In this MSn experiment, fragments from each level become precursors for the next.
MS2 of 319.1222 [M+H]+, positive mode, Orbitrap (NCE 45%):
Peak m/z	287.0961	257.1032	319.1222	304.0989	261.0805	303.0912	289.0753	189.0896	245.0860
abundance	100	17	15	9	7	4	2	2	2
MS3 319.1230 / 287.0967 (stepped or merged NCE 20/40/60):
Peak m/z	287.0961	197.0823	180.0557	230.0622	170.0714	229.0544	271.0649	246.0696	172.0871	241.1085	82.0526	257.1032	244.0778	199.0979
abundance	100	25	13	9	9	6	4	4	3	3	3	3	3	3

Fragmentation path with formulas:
C15H19N4O2S+, minus CH4O gives C14H15N4OS+
formula	C15H18N4O2S
smiles	COc1ccc(NC(C)=O)cc1Nc1nc(SC)ncc1C
